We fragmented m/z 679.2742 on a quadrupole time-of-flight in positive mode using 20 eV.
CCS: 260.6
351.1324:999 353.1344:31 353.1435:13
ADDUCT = [2M+Na]+
NEUTRAL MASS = 328.1423
FORMULA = C18H20N2O4
